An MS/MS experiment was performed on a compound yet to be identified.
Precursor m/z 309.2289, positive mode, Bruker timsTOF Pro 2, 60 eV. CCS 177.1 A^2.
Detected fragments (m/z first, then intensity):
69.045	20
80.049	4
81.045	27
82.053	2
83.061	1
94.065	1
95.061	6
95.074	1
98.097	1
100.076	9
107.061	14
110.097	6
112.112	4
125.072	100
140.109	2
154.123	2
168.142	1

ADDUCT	[M+H]+
FORMULA	C16H28N4O2
GROUPS	alcohol; tertiary amine; piperidine; morpholine; pyrazole
SMILES	OC(CN1CCC(CN2CCOCC2)CC1)Cn1cccn1
